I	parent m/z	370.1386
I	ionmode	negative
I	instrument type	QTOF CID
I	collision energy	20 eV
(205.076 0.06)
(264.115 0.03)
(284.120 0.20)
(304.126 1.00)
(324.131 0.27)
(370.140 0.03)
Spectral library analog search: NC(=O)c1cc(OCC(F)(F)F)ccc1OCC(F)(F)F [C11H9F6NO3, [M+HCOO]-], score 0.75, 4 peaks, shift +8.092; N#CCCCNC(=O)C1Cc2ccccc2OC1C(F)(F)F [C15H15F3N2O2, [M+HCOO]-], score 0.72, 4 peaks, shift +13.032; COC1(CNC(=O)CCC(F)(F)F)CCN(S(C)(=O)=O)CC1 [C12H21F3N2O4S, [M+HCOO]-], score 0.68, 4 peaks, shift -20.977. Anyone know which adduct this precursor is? [M+HCOO]-. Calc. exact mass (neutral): 325.1402. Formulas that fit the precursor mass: C16H18F3N3O (+0.6 ppm), C10H20F5N3O3 (-6.4 ppm), C13H27NO4S2 (+6.9 ppm); 40 CHNOPSFCl formulas within 10 ppm. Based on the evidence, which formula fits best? C16H18F3N3O. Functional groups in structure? amide, tertiary amine, nitrile, benzene ring, piperidine, trifluoromethyl. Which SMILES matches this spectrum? CC(=O)NC1CCC(C(F)(F)F)N(Cc2cccc(C#N)c2)C1.
